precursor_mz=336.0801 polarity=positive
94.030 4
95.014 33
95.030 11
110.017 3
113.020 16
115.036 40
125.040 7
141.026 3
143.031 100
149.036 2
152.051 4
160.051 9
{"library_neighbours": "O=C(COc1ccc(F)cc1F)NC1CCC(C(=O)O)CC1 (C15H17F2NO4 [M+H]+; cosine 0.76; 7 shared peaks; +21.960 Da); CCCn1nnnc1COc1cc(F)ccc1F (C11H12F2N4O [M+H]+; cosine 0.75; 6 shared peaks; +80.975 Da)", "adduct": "[M+H]+", "formula": "C15H11F2N3O4", "precursor_ion": "C15H12F2N3O4+", "rdbe": "11", "smiles": "O=C(COc1ccc(F)cc1F)NCc1noc(-c2ccco2)n1", "instrument": "Bruker timsTOF Pro 2", "collision_energy": "40 eV", "ccs": "174.4"}
